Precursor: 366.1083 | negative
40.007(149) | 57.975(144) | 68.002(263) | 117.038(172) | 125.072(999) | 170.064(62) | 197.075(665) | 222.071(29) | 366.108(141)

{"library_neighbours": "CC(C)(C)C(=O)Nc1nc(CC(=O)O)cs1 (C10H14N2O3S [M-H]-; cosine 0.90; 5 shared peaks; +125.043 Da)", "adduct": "[M-H]-", "candidate_formulas": "C17H19F2N3O2S (-2.8 ppm), C11H18FN5O8 (+4.5 ppm), C10H19F2N9S2 (-4.7 ppm), C13H22ClF4NO4 (-4.8 ppm); 54 CHNOPSFCl formulas within 5 ppm", "formula": "C17H19F2N3O2S", "fragments": "197.075 C9H13N2OS-", "smiles": "CC(C)(C)C(=O)Nc1nc(CC(=O)NCc2c(F)cccc2F)cs1", "instrument": "Orbitrap ID-X, MSn scans merged into one pseudo-MS2", "collision_energy": "stepped or merged NCE 20/40/45/60"}
